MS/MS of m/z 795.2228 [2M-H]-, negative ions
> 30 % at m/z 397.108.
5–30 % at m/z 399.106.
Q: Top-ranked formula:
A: C20H19ClN4O3
Q: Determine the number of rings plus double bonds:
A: 13
Q: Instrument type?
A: Bruker timsTOF Pro 2
Q: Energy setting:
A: 20 eV
Q: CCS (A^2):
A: 277.7
